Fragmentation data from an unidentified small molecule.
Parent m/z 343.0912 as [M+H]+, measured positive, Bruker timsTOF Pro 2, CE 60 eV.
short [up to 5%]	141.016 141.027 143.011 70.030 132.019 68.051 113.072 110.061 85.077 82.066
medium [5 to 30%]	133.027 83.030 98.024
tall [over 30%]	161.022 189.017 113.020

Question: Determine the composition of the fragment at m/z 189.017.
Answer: C8H4F3O2+
Question: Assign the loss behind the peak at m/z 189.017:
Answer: C7H10N2O2
Question: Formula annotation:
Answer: C15H13F3N2O4
Question: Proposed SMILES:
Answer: O=C1CC(N(C(=O)c2ccc(C(F)(F)F)cc2O)C2CC2)C(=O)N1
